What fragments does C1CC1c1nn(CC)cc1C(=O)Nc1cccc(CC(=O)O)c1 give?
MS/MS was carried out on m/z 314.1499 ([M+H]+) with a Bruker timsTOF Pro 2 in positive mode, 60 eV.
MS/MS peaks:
strong (>30%): 80.0497 [C5H6N+] 107.0610 [C6H7N2+] 135.0557 [C7H7N2O+]
medium (5-30%): 77.0386 [C6H5+] 78.0341 [C5H4N+] 79.0546 [C6H7+] 81.0452 91.0547 [C7H7+] 108.0454 [C6H6NO+] 132.0448 [C8H6NO+] 135.0927 [C8H11N2+] 144.0807
